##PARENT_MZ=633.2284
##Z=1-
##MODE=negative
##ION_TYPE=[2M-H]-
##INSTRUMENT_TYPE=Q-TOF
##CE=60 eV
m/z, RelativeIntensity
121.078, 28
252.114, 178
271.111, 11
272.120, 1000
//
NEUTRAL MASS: 317.1176
FORMULA: C16H16FN3O3
PRECURSOR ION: C32H31F2N6O6-
SMILES: O=C(O)Cc1ccc(NC(=O)c2cnn3c2CCCC3)cc1F
NAME: 2-(2-fluoro-4-{4H,5H,6H,7H-pyrazolo[1,5-a]pyridine-3-amido}phenyl)acetic acid
